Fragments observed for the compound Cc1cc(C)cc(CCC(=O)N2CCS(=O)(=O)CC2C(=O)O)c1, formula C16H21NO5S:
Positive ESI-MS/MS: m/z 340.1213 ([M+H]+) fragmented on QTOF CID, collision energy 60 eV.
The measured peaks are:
strong (>30%): 133.102 [C10H13+] 119.086 [C9H11+] 105.070 [C8H9+] 91.055 [C7H7+]
medium (5-30%): 161.096 [C11H13O+] 131.086 [C10H11+] 117.071 [C9H9+] 115.054 [C9H7+]
